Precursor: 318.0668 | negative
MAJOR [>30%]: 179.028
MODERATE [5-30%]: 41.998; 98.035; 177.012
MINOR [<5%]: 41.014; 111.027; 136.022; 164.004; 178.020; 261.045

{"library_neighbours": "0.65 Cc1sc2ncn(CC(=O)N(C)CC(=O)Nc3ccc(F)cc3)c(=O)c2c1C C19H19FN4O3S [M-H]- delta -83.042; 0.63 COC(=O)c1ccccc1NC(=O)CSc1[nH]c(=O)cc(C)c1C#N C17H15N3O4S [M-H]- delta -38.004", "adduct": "[M-H]-", "formula": "C13H13N5O3S", "precursor_ion": "C13H12N5O3S-", "smiles": "Cc1noc(NC(=O)Cn2cnc3sc(C)c(C)c3c2=O)n1", "instrument": "Orbitrap ID-X", "collision_energy": "60% (normalized)"}
